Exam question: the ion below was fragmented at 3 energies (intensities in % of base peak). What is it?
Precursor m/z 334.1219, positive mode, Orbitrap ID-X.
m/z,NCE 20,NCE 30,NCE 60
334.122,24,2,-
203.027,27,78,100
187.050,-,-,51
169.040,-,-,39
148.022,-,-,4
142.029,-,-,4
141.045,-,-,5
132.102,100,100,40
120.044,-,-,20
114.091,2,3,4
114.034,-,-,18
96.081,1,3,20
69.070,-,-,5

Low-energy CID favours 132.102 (C6H14NO2+), whereas high-energy CID favours 203.027 (C10H7N2OS+).
How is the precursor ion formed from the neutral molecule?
[M+H]+
What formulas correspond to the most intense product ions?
203.027 C10H7N2OS+, 132.102 C6H14NO2+, 120.044 C7H6NO+, 96.081 C6H10N+
Neutral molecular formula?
C16H19N3O3S
Q: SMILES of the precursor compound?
O=C(c1ncsc1Nc1ccccc1)N1CC(CO)C(CO)C1
